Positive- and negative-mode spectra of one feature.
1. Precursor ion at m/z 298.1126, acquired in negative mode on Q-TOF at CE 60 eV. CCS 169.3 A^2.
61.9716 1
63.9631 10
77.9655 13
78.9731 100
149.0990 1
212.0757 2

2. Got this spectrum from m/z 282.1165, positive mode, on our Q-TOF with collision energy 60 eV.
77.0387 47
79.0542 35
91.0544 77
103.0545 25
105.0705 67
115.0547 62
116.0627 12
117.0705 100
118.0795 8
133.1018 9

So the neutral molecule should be 299.1199 from 298.1126 as [M-H]-; 299.1198 from 282.1165 as [M+H-H2O]+.
- Which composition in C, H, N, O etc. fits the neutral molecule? C14H21NO4S
- Major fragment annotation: from the [M+H-H2O]+ precursor, 133.1018 C10H13+, 117.0705 C9H9+, 116.0627 C9H8+, 115.0547 C9H7+, 77.0387 C6H5+
- Any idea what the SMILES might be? O=C(O)CCCNS(=O)(=O)c1c(C)c(C)cc(C)c1C
